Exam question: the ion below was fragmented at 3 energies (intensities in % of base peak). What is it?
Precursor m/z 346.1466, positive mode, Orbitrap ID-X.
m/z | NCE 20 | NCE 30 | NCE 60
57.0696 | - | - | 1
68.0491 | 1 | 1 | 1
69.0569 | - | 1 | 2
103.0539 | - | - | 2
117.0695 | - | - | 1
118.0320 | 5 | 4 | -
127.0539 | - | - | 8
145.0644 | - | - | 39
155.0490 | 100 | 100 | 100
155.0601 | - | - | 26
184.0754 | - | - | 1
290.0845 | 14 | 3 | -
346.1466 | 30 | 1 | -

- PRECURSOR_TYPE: [M+H]+
- Elemental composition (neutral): C19H23NO3S
- Structure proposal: CC(C)(C)S(=O)(=O)C1CCN(C(=O)c2ccc3ccccc3c2)C1
